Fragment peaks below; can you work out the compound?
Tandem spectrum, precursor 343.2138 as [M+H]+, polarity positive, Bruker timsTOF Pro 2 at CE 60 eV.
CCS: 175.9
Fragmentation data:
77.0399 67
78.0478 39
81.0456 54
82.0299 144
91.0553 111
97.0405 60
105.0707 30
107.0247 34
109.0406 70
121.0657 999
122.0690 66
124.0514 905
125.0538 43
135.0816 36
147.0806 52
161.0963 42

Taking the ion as [M+H]+, the neutral mass is 343.2138 - 1.0073 = 342.2065 Da.
10 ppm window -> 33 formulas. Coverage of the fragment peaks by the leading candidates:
C16H27FN4O3 -0.6 ppm, 98%
C19H26N4O2 +2.8 ppm, 96%
C14H27ClN8 +5.3 ppm, 89%
C16H30N4O2S -7.1 ppm, 96%
C12H23FN10O +7.3 ppm, 96%
Coverage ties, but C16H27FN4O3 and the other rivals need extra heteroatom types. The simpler C19H26N4O2 is right (+2.8 ppm; RDBE 9).
Given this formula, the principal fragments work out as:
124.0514 C5H6N3O+, loss of C14H21NO
121.0657 C8H9O+, loss of C11H18N4O; methoxybenzyl
109.0406 C5H5N2O+, loss of C14H22N2O
91.0553 C7H7+, loss of C12H20N4O2; benzyl/tropylium
82.0299 C4H4NO+, loss of C15H23N3O
81.0456 C4H5N2+, loss of C15H22N2O2
77.0399 C6H5+, loss of C13H22N4O2; phenyl
Spectrum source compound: c1cc(OC)ccc1CCC1CCN(C(=O)c2cnn(C)c2N)CC1, C19H26N4O2.
